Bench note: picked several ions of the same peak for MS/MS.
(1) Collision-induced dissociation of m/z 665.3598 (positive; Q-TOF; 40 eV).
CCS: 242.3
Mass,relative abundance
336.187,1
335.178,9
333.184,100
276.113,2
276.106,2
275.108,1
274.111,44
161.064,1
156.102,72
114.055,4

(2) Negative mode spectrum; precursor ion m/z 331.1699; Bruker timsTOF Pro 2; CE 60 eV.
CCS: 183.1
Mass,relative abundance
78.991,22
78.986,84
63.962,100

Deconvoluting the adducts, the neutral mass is 332.1763 from 665.3598 as [2M+H]+; 332.1772 from 331.1699 as [M-H]-.
Q: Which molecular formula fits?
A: C15H28N2O4S
Q: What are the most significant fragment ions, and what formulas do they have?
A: from the [2M+H]+ precursor, 333.184 C15H29N2O4S+, 274.111 C12H20NO4S+, 156.102 C8H14NO2+, 114.055 C5H8NO2+
Q: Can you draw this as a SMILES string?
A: CC(C)NC(=O)CCCC(=O)NC1CCCC(S(C)(=O)=O)C1
